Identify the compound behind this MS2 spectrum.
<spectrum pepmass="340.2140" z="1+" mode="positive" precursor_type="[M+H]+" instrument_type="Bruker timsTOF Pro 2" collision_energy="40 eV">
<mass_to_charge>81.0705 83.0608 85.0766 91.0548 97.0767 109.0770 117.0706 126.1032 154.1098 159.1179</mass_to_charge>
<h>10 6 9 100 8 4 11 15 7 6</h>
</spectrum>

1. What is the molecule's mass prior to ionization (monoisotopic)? 339.2059
2. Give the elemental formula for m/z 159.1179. C12H15+
3. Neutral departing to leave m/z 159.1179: C7H11N5O
4. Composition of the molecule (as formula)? C19H25N5O
5. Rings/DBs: 10
6. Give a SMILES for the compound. NC1CN(C(=O)C2CCC(c3ccccc3)CC2)CC1n1ccnn1
